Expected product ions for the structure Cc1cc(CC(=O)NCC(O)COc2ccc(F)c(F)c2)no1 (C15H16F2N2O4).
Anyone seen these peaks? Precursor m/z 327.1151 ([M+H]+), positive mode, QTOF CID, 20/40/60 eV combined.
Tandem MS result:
mz_array = [96.0446, 101.0387, 124.0396, 141.0516, 169.0465, 197.0928, 309.1048]
intensity_array = [30, 20, 46, 33, 70, 22, 100]
